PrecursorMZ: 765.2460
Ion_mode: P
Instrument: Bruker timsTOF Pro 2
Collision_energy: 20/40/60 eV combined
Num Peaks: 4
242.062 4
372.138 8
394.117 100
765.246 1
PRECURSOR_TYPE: [2M+Na]+. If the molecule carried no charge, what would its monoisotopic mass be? 371.1281. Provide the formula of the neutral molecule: C19H18FN3O4. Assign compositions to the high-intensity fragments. 394.117 C19H18FN3NaO4+.
